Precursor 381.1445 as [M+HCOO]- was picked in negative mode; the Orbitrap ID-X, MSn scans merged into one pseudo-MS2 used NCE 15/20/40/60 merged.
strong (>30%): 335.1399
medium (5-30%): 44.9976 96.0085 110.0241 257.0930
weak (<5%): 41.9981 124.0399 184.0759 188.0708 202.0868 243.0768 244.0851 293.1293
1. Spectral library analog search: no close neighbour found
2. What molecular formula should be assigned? C20H20N2O3
3. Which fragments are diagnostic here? 41.9981 = cyanate
4. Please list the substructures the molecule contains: amide, imide, benzene ring
5. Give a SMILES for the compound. c1ccc(C)cc1NC(=O)CN1C(=O)C2C3C=CC(C4CC34)C2C1=O
6. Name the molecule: 2-(1,3-dioxooctahydro-4,6-ethenocyclopropa[f]isoindol-2(1H)-yl)-N-(3-methylphenyl)acetamide
